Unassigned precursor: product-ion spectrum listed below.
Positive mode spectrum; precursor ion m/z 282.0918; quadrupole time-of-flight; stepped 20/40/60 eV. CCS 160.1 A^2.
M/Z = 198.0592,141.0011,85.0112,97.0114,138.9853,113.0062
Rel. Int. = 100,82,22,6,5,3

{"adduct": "[M+H]+", "formula": "C12H15N3O3S", "name": "3-({methyl[1-(3-methyl-1,2,4-oxadiazol-5-yl)ethyl]amino}methyl)thiophene-2-carboxylic acid", "smiles": "C(C)(c1nc(C)no1)N(C)Cc1ccsc1C(=O)O"}
